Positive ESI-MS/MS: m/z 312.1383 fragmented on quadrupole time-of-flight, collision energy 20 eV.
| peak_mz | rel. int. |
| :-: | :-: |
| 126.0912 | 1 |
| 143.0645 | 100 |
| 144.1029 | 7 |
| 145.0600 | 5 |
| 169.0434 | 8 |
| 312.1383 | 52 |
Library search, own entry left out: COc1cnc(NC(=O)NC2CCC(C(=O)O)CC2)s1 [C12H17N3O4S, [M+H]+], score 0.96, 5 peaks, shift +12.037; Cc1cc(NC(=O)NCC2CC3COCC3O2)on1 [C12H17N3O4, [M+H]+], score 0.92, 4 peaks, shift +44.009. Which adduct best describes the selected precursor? [M+H]+. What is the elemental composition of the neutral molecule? C14H21N3O3S. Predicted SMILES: CC(C)c1cnc(NC(=O)NC2CCC(C(=O)O)CC2)s1.
